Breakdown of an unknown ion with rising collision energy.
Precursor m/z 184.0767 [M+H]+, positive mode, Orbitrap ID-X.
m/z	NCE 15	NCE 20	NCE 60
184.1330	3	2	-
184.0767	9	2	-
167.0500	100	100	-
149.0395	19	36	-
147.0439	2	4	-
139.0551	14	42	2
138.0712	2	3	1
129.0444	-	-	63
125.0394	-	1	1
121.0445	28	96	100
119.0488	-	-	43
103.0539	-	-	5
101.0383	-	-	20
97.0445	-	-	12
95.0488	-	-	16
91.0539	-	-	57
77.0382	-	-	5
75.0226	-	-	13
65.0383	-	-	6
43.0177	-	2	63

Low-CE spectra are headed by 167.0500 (C9H8FO2+); high-CE spectra are headed by 121.0445 (C8H6F+).
Fragments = 167.0500 C9H8FO2+, 149.0395 C9H6FO+, 139.0551 C8H8FO+, 121.0445 C8H6F+, 119.0488 C8H7O+, 101.0383 C8H5+, 97.0445 C6H6F+, 75.0226 C6H3+
Formula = C9H10FNO2
Name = 2-amino-2-(2-fluorophenyl)propanoic Acid
Smiles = c1(F)ccccc1C(C)(N)C(=O)O
